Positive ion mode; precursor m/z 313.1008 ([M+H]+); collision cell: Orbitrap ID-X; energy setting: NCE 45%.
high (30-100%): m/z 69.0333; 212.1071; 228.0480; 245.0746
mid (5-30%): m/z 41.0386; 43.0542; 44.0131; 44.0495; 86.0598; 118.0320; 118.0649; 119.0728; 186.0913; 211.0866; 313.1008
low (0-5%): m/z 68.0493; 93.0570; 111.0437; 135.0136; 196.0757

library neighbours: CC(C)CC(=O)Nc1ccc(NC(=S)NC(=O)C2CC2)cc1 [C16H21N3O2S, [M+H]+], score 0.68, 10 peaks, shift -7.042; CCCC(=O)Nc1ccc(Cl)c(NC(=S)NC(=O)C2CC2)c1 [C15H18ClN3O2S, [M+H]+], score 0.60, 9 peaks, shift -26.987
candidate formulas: C17H16N2O2S (+0.9 ppm), C12H19F2O5P (-0.9 ppm), C12H19F3N2S2 (-2.1 ppm), C16H18ClFO3 (+2.2 ppm), C14H17FN2O3S (-2.8 ppm); 29 CHNOPSFCl formulas within 5 ppm
formula: C17H16N2O2S
smiles: CC1CC(=O)NC(=S)N1c1ccc(Oc2ccccc2)cc1
